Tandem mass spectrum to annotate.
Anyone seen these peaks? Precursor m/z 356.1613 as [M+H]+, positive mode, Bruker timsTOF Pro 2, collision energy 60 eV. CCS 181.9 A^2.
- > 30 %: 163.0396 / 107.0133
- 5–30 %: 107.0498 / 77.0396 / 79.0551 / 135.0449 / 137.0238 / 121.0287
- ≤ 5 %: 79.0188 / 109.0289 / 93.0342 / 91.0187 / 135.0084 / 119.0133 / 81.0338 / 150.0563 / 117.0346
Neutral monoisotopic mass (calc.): 355.1532
Any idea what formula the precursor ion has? C19H22N3O4+
Top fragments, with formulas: 163.0396 C9H7O3+; 137.0238 C7H5O3+; 135.0449 C8H7O2+; 121.0287 C7H5O2+; 107.0498 C7H7O+; 107.0133 C6H3O2+; 79.0551 C6H7+; 77.0396 C6H5+
Which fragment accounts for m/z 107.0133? C6H3O2+
Identify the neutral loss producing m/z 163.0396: C10H15N3O
Key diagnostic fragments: 77.0396 = phenyl
What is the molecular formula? C19H21N3O4
Sum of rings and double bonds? 11
Functional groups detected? amide, methoxy, aniline nitrogen, benzene ring, pyridine, piperazine
Putative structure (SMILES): COc1ccnc(N2CCN(C(=O)c3cccc4c3OCCO4)CC2)c1
